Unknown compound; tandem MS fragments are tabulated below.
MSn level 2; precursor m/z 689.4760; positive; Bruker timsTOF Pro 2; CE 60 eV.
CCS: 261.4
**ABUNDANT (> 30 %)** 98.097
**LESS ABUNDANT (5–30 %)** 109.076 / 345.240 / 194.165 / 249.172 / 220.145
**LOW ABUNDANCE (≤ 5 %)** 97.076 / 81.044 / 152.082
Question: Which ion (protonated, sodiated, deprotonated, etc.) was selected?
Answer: [2M+H]+
Question: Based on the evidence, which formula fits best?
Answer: C18H28N6O
Question: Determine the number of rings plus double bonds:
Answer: 8
Question: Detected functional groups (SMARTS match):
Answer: urea; pyrazole
Question: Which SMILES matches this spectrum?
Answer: CCn1cc(CNC(=O)N2CCCCCC2c2c(C)n[nH]c2C)cn1
